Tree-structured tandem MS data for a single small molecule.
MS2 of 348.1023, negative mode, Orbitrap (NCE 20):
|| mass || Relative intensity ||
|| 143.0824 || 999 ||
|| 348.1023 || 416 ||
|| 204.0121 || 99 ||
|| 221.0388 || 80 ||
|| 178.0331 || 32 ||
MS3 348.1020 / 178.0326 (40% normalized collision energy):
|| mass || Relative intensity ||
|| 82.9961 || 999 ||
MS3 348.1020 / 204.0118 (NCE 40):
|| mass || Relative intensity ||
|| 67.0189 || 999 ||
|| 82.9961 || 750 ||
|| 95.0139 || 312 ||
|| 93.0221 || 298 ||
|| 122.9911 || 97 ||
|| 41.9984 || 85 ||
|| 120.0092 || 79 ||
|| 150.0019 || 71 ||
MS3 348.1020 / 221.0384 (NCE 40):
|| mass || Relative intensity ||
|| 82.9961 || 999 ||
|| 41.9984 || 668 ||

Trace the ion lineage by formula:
C16H18N3O4S-, minus C7H10N2O3 gives C9H8NOS-
C16H18N3O4S-, minus C6H12N2O2 gives C10H6NO2S-
C16H18N3O4S-, minus C6H9NO2 gives C10H9N2O2S-
Q: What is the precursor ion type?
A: [M-H]-
Q: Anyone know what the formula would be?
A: C16H19N3O4S
Q: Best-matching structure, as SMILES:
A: C(N)(=O)C1(O)CCN(C(=O)Cc2nc(-c3cccs3)oc2C)CC1
